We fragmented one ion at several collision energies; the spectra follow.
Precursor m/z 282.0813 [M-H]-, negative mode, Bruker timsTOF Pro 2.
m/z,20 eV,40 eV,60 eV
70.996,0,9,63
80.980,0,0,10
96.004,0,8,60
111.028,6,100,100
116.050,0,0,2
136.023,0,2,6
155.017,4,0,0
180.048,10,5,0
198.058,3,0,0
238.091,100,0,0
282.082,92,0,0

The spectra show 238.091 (C12H16NO2S-) as the strongest signal at low energy, with 111.028 (C6H7S-) taking its place at high energy.
Formula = C13H17NO4S
Smiles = Cc1scc(C(=O)N2CCOCC2CC(=O)O)c1C
